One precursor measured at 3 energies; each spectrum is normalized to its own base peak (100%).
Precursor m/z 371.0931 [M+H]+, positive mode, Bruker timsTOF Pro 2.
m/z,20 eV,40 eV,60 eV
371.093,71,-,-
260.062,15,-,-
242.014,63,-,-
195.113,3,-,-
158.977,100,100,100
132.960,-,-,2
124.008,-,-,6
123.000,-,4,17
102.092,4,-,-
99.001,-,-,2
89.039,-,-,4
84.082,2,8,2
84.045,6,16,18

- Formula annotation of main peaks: 260.062 C12H16Cl2NO+, 242.014 C11H10Cl2NO+, 158.977 C7H5Cl2+, 123.000 C7H4Cl+, 84.045 C4H6NO+
- Formula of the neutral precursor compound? C17H20Cl2N2O3
- Structure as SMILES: O=C1CCC(C(=O)N2CCC(OCc3ccc(Cl)c(Cl)c3)CC2)N1
